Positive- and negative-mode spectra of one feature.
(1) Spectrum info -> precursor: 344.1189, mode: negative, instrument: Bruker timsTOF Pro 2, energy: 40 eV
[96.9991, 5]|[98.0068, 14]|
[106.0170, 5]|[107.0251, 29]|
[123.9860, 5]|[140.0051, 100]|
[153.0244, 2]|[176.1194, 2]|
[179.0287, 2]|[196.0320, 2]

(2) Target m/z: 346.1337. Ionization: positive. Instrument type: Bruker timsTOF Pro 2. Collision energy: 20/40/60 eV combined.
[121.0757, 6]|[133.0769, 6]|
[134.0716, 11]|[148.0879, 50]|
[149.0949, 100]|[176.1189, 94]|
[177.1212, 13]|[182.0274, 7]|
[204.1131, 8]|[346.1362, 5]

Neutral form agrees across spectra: 345.1262 from 344.1189 as [M-H]-; 345.1264 from 346.1337 as [M+H]+.
Question: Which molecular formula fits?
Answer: C16H19N5O2S
Question: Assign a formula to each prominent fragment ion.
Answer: from the [M-H]- precursor, 123.9860 C5H2NOS-, 98.0068 C4H4NS-, 96.9991 C4H3NS-
Question: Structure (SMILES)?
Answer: Cc1ncc2c(n1)CN(C(C)C(=O)Nc1sccc1C(N)=O)CC2
